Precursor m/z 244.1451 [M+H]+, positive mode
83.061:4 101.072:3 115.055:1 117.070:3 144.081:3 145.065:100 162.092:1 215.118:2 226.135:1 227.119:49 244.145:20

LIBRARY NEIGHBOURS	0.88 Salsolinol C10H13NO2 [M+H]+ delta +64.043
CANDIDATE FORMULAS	C6H19ClFN7 (+1.5 ppm), C14H17N3O (+2.7 ppm), C13H22ClNO (-4.8 ppm), C7H14FN9 (+9.1 ppm); 8 CHNOPSFCl formulas within 10 ppm
FORMULA	C14H17N3O
PRECURSOR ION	C14H18N3O+
FRAGMENTS	227.119 C14H15N2O+, 117.070 C9H9+, 83.061 C4H7N2+
NEUTRAL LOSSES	H3N (ammonia) to 227.119
SMILES	NCCCc1noc(-c2ccc3c(c2)CCC3)n1
INSTRUMENT	Bruker timsTOF Pro 2
COLLISION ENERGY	20 eV
